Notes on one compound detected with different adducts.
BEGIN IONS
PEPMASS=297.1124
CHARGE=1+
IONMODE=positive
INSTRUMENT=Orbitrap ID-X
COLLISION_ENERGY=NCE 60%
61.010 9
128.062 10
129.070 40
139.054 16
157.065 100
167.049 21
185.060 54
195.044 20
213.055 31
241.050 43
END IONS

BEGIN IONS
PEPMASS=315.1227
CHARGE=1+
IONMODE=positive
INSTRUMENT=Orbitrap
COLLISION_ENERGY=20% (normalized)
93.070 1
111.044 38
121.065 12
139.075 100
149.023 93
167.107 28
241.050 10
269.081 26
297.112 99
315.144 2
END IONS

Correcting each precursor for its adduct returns 314.1157 from 297.1124 as [M+H-H2O]+; 314.1154 from 315.1227 as [M+H]+.
1. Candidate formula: C18H18O5
2. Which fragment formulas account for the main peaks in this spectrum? from the [M+H-H2O]+ precursor, 241.050 C14H9O4+, 213.055 C13H9O3+, 195.044 C13H7O2+
3. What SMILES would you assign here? CCOc1ccc(C(=O)c2ccccc2C(=O)O)cc1OCC
4. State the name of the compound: 2-(3,4-diethoxybenzoyl)benzoic Acid
